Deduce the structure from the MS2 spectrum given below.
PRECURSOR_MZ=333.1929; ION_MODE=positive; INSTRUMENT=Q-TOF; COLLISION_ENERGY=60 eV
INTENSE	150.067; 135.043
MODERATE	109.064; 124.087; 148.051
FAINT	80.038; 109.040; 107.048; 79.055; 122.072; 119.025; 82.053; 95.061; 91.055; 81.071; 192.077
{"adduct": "[M+H]+", "formula": "C17H24N4O3", "smiles": "N(C(=O)Nc1ccc(N(C)C(C)=O)nc1)C1CCCC2OCCC12"}
